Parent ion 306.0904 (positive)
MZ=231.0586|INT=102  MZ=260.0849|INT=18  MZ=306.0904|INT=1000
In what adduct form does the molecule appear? [M+H]+
So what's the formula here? C14H15N3O3S
Fragmentation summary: 231.0586 C12H11N2OS+
How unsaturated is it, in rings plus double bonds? 9
Structure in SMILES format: Nc1c(C(=O)NCC(=O)O)sc2nc3c(cc12)CCCC3
Instrument: Orbitrap ID-X
Energy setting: 20% (normalized)
